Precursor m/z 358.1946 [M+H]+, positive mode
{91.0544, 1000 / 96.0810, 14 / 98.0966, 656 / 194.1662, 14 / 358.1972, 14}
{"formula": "C20H27N3OS", "diagnostic_ions": "91.0544 = benzyl/tropylium", "groups": "amide; thioether; benzene ring; piperidine; pyrazole", "smiles": "C(=O)(CSCc1ccccc1)N1CCC(Cn2nc(C)cc2C)CC1", "instrument": "Orbitrap ID-X", "collision_energy": "NCE 45%"}
